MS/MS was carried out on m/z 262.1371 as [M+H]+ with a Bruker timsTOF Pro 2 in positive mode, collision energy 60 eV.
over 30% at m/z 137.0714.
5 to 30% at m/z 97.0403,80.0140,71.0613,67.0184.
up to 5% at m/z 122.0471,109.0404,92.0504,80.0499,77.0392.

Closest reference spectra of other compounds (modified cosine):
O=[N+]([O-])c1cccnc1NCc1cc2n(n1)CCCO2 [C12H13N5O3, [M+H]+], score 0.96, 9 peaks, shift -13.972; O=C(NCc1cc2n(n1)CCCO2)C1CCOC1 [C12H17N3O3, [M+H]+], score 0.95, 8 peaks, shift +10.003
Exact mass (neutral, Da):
261.1289
Neutral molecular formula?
C11H17F2N3O2
Structure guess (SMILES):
CC(O)(CNCc1cc2n(n1)CCCO2)C(F)F
